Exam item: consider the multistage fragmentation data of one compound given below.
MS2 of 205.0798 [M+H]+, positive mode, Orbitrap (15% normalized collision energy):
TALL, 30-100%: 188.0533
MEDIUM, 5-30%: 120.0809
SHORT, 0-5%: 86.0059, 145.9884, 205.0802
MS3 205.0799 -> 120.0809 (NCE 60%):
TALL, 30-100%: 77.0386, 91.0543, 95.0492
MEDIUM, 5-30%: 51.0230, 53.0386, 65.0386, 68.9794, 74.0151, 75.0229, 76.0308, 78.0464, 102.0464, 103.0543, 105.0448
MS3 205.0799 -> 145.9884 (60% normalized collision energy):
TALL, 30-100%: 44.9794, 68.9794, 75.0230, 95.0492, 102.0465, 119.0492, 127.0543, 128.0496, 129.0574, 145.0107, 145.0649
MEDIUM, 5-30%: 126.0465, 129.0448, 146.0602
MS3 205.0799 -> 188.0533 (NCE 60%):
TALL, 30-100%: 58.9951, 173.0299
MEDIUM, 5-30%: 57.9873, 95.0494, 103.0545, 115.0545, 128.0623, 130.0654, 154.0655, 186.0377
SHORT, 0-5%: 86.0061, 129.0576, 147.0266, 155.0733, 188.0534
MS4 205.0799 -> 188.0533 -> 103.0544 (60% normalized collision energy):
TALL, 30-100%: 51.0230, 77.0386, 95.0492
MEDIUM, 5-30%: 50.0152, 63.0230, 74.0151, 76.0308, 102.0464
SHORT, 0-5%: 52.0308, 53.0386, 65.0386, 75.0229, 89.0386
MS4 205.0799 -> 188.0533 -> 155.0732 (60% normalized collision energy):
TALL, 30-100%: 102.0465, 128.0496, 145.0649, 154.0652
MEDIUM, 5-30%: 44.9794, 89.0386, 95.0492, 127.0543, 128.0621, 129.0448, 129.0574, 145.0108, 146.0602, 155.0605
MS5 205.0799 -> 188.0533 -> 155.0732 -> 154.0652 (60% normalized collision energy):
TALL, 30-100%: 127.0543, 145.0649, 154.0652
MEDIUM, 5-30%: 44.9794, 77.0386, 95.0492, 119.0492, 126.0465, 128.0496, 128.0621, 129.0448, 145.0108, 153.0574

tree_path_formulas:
C11H13N2S+ -(C3H3NS)-> C8H10N+
C11H13N2S+ -(H3N)-> C11H10NS+ -(C3H3NS)-> C8H7+
C11H13N2S+ -(H3N)-> C11H10NS+ -(HS)-> C11H9N+ -(H)-> C11H8N+
1. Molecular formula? C11H12N2S
2. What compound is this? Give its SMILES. NC(Cc1ccccc1)c1nccs1
